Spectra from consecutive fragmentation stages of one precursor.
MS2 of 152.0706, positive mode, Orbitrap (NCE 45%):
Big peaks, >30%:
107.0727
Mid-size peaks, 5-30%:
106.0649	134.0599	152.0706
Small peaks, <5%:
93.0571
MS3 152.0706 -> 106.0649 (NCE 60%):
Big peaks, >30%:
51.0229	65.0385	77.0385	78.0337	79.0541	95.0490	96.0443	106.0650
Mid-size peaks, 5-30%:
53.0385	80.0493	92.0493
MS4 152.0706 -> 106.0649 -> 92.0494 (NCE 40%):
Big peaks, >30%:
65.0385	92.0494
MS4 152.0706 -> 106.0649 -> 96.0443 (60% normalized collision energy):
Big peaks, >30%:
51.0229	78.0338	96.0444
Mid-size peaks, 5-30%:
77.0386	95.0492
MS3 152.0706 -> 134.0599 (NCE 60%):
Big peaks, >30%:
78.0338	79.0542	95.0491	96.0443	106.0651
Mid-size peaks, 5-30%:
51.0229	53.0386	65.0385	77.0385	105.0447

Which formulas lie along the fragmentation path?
C8H10NO2+ -(CH2O2)-> C7H8N+ -(CH2)-> C6H6N+
C8H10NO2+ -(H2O)-> C8H8NO+
Question: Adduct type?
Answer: [M+H]+
Question: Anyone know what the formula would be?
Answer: C8H9NO2
Question: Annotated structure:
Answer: Cc1ncccc1CC(=O)O
